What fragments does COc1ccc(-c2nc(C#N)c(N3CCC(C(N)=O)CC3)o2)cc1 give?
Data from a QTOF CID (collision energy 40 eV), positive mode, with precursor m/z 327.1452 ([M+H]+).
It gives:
m/z RA
77.039 6.8
82.065 3.4
107.049 8.1
135.044 100.0
142.053 6.0
146.060 5.8
158.048 9.7
171.056 8.4
173.072 24.1
199.050 6.1
200.082 4.5
212.082 3.1
228.078 3.3
237.101 3.0
254.129 18.1
282.124 7.0
Ion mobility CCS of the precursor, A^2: 182.2
